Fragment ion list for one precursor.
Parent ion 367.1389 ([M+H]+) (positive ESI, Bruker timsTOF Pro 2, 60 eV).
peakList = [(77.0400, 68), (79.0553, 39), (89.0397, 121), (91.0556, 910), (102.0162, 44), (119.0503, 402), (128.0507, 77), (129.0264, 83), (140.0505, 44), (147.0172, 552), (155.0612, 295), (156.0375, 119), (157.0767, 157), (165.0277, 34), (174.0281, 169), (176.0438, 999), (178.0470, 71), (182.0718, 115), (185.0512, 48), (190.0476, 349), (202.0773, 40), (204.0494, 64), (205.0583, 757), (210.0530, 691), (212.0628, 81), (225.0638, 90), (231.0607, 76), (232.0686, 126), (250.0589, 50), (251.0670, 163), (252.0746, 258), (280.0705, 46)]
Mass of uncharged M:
366.1304
Ion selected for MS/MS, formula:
C17H18F3N4O2+
Exercise: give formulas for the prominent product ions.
252.0746 C12H9F3N3+; 232.0686 C12H8F2N3+; 176.0438 C6H5F3N3+; 174.0281 C6H3F3N3+; 147.0172 C5H2F3N2+
Label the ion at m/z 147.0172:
C5H2F3N2+
What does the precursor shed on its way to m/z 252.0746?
C5H9NO2
Elemental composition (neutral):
C17H17F3N4O2
Degrees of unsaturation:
10
Can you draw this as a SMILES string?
O=C(c1cccc(CNc2nccc(C(F)(F)F)n2)c1)N1CCOCC1
Molecule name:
N-{[3-(morpholine-4-carbonyl)phenyl]methyl}-4-(trifluoromethyl)pyrimidin-2-amine
